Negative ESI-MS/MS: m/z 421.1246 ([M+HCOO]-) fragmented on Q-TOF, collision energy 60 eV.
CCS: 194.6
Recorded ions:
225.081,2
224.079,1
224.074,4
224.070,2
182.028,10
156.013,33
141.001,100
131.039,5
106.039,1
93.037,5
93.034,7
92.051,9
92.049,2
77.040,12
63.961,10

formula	C19H21FN2O3S
groups	amide, sulfonamide, benzene ring, piperidine, aryl fluoride
smiles	O=C(NCc1ccccc1F)C1CCCN(S(=O)(=O)c2ccccc2)C1
